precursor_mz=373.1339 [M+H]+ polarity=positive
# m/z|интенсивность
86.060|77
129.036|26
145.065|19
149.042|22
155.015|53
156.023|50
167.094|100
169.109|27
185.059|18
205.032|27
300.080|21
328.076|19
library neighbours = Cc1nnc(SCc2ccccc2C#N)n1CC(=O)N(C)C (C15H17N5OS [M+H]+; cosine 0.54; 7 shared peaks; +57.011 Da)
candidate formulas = C14H23ClF2N2O5 (+0.7 ppm), C13H15F3N8O2 (-1.0 ppm), C18H20N4O3S (+2.7 ppm), C16H22F2N4S2 (+3.3 ppm), C18H23ClF2N2S (+7.4 ppm); 112 CHNOPSFCl formulas within 10 ppm
formula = C18H20N4O3S
groups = amide, thioether, benzene ring
name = N,N-dimethyl-2-(3-methyl-5-{[(7-methyl-2-oxo-2H-chromen-4-yl)methyl]sulfanyl}-4H-1,2,4-triazol-4-yl)acetamide
smiles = Cc1ccc2c(CSc3nnc(C)n3CC(=O)N(C)C)cc(=O)oc2c1
instrument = Bruker timsTOF Pro 2
collision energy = 40 eV
ccs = 181.4
